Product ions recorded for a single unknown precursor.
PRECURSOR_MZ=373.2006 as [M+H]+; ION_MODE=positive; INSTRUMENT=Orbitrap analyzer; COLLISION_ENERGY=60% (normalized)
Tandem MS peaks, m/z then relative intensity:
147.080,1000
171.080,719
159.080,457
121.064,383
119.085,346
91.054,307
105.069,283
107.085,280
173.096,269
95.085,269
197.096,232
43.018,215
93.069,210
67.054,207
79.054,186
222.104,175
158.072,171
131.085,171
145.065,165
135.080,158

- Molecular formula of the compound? C22H28O5
- Which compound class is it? Lipids and lipid-like molecules > Steroids and steroid derivatives > Hydroxysteroids
- Connectivity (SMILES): CC1CC2C3CCC4=CC(=O)C=CC4(C)C3C(=O)CC2(C)C1(O)C(=O)CO
- Common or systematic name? meprednisone
